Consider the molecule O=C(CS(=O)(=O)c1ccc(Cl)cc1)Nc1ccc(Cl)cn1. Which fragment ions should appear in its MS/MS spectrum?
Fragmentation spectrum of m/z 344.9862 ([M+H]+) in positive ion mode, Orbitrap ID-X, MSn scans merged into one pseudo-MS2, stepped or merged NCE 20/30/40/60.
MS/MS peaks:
344.986 (324), 174.961 (94), 169.016 (49), 158.966 (56), 141.021 (35), 139.006 (139), 130.971 (30), 130.005 (349), 129.021 (999), 128.013 (94), 111.995 (174), 101.003 (29), 94.052 (63), 93.045 (104), 84.984 (36), 76.018 (329), 75.023 (147), 75.010 (27), 67.042 (40), 66.034 (29)
